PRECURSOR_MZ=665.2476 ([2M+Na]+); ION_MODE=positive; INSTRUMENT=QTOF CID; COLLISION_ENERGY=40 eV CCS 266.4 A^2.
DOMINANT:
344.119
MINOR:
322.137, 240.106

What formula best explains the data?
C16H17F2N3O2
Substructures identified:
amide, benzene ring, pyrazole, aryl fluoride
Give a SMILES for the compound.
N(C(=O)C1CCC(C)(C)O1)c1cc(-c2cccc(F)c2F)n[nH]1
